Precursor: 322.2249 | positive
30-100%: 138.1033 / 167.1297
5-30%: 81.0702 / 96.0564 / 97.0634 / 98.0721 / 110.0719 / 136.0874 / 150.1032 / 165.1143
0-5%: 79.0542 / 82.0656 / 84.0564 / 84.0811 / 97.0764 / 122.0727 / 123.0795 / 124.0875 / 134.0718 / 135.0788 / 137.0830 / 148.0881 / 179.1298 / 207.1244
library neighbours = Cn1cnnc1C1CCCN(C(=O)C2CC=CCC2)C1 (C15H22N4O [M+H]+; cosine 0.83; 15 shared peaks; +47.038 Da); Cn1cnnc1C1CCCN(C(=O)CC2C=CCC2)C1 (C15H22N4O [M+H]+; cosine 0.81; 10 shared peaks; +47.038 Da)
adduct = [M+H]+
neutral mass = 321.2165
formula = C16H27N5O2
precursor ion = C16H28N5O2+
fragments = 167.1297 C8H15N4+; 165.1143 C8H13N4+; 138.1033 C7H12N3+; 136.0874 C7H10N3+; 110.0719 C5H8N3+; 98.0721 C4H8N3+; 97.0634 C6H9O+; 96.0564 C4H6N3+
smiles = Cc1nc(C2CCCN(C(=O)CNC(=O)CCC(C)C)C2)n[nH]1
name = 4-methyl-N-{2-[3-(5-methyl-1H-1,2,4-triazol-3-yl)piperidin-1-yl]-2-oxoethyl}pentanamide
instrument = Bruker timsTOF Pro 2
collision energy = 60 eV
ccs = 177.7
